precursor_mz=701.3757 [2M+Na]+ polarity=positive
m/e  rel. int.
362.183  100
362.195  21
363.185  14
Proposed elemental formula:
C20H25N3O2
Which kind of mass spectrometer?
Bruker timsTOF Pro 2
Collision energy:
60 eV
Collision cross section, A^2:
258.3
